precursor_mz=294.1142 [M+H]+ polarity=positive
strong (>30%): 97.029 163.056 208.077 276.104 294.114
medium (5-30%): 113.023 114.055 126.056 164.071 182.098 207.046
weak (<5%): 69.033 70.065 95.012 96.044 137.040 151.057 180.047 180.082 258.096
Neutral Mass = 293.1063
Formula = C15H16FNO4
Diagnostic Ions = 70.065 = pyrrolinium (proline/pyrrolidine immonium)
Smiles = O=C(O)C1(C(=O)N2CCC(Oc3ccc(F)cc3)C2)CC1
Instrument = Bruker timsTOF Pro 2
Collision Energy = 20 eV
Ccs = 166.3
